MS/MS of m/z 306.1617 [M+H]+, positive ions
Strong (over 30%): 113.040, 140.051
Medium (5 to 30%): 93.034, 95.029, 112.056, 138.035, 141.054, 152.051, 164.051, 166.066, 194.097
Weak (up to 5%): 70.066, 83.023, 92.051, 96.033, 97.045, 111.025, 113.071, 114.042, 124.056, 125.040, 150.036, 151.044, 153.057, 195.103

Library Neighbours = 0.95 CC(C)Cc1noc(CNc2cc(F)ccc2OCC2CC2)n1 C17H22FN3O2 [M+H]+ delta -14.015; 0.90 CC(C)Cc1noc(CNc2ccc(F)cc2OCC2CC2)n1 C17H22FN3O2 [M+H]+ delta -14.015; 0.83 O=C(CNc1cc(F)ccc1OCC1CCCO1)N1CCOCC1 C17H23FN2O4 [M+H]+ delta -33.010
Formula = C16H20FN3O2
Groups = aniline nitrogen, benzene ring, aryl fluoride
Smiles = CCCc1noc(CNc2cc(F)ccc2OCC2CC2)n1
Instrument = Bruker timsTOF Pro 2
Collision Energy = 40 eV
Ccs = 170.8
